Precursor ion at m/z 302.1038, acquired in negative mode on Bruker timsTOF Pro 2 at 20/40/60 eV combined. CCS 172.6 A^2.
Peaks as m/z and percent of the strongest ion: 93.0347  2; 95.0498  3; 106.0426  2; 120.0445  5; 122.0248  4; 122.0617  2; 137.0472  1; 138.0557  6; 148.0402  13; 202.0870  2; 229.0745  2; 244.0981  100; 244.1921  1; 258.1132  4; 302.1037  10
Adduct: [M-H]-
Formula: C16H17NO5
Groups: carboxylic acid, amide, benzene ring, furan
Smiles: Cc1cc(C(=O)NCc2cccc(OCC(=O)O)c2)c(C)o1
Name: 2-(3-{[(2,5-dimethylfuran-3-yl)formamido]methyl}phenoxy)acetic acid
